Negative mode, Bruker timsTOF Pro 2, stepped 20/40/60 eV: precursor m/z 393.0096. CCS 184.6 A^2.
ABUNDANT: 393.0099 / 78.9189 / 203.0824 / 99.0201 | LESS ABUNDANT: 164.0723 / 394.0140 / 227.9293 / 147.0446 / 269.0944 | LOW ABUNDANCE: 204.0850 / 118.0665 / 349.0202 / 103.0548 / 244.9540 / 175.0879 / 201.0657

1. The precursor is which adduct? [M-H]-
2. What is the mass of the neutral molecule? 394.0164
3. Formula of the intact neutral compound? C16H15BrN2O5
4. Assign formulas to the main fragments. 269.0944 C15H13N2O3-; 227.9293 C7H3BrNO3-; 203.0824 C11H11N2O2-; 164.0723 C9H10NO2-; 147.0446 C9H7O2-; 118.0665 C8H8N-; 99.0201 C3H3N2O2-; 78.9189 Br-
5. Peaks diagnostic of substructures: 78.9189 = bromide
6. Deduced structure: O=C(CNC(=O)c1ccc(Br)o1)NC(Cc1ccccc1)C(=O)O
7. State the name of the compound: 2-{2-[(5-bromofuran-2-yl)formamido]acetamido}-3-phenylpropanoic acid
